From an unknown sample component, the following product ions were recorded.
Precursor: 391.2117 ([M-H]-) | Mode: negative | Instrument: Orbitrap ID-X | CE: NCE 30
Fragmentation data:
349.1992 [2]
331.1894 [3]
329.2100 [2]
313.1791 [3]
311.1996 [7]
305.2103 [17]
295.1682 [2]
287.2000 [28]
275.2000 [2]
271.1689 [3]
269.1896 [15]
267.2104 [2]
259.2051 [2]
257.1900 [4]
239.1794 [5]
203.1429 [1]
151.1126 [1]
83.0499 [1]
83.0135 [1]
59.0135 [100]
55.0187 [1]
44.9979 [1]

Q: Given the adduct [M-H]-, what is the neutral mass? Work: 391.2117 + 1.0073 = 392.2190 Da.
Tolerance 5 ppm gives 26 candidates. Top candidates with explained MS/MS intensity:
C17H33ClN4O4 -0.1 ppm, 94%
C16H33N4O5P +0.3 ppm, 100%
C23H33FO2S +1.1 ppm, 88%
C15H29FN6O5 +1.6 ppm, 95%
C22H32O6 -2.3 ppm, 98%
Parsimony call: C22H32O6 (-2.3 ppm, RDBE 7) beats C16H33N4O5P, which covers the fragments equally but needs more heteroatom kinds.
Can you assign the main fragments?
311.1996 C21H27O2-, loss of CH4O4
305.2103 C19H29O3-, loss of C3H2O3
287.2000 C19H27O2-, loss of C3H4O4
269.1896 C19H25O-, loss of C3H6O5
257.1900 C18H25O-, loss of C4H6O5
239.1794 C18H23-, loss of C4H8O6
59.0135 C2H3O2-, loss of C20H28O4; acetate or sugar cross-ring ion
Cleavage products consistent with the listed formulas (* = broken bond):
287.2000 *C=C(C*)CCC1C(C=O)=CC(O)C2C(C)(C)CCCC12C
59.0135 *OC(C)=O
So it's CC(=O)OCC(=CC(=O)O)CCC1C(C=O)=CC(O)C2C(C)(C)CCCC12C, which fits C22H32O6.
Class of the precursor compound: Diterpenoids
Which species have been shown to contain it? Acritopappus confertus
